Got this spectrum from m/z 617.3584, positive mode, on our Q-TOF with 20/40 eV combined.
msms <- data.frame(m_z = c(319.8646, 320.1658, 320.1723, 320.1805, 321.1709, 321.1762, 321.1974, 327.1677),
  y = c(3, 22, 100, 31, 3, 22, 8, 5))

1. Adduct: [2M+Na]+
2. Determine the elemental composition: C18H23N3O
3. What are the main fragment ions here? 320.1723 C18H23N3NaO+
